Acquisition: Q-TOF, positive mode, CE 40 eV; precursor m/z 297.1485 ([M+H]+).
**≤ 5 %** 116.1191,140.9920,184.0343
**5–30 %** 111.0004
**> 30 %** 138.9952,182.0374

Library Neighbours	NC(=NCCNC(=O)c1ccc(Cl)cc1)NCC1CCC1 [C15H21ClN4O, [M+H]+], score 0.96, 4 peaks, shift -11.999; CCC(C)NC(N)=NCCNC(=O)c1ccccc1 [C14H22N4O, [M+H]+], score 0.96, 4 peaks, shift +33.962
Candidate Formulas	C14H21ClN4O (+2.8 ppm), C13H21N4O2P (+3.4 ppm), C11H21FN2O6 (+9.7 ppm); 31 CHNOPSFCl formulas within 10 ppm
Formula	C14H21ClN4O
Precursor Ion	C14H22ClN4O+
Fragments	182.0374 C9H9ClNO+; 138.9952 C7H4ClO+; 111.0004 C6H4Cl+
Groups	amide, guanidine, benzene ring, aryl chloride
Smiles	CC(C)CNC(N)=NCCNC(=O)c1ccc(Cl)cc1
Name	N-[2-({amino[(2-methylpropyl)amino]methylidene}amino)ethyl]-4-chlorobenzamide
